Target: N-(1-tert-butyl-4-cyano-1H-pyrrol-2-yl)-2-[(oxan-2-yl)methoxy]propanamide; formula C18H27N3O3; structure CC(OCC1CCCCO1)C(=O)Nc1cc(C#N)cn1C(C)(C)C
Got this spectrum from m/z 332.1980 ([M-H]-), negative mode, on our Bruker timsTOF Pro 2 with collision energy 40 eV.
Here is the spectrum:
105.034	3
106.041	20
132.021	17
160.052	14
177.054	12
276.135	100
